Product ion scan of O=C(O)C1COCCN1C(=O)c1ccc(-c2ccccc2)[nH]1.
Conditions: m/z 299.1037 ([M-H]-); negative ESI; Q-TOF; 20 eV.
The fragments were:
strong (>30%): 255.1137 [C15H15N2O2-]
medium (5-30%): 130.0511 [C5H8NO3-] 142.0662 [C10H8N-] 186.0562 299.1045 [C16H15N2O4-]
